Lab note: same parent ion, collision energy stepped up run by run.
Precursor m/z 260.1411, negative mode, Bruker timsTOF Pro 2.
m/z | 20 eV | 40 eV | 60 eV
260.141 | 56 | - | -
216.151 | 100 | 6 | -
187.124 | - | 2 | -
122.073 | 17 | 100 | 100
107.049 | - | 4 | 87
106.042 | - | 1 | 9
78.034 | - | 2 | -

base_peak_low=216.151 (C13H18N3-); base_peak_high=122.073 (C6H8N3-)
1. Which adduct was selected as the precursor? [M-H]-
2. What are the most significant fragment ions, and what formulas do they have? 216.151 C13H18N3-; 122.073 C6H8N3-; 107.049 C7H7O-
3. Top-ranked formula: C14H19N3O2
4. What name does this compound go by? rac-(3R,4R)-4-cyclopropyl-1-(6-ethylpyrimidin-4-yl)pyrrolidine-3-carboxylic acid
5. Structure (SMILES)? CCc1cc(N2CC(C(=O)O)C(C3CC3)C2)ncn1
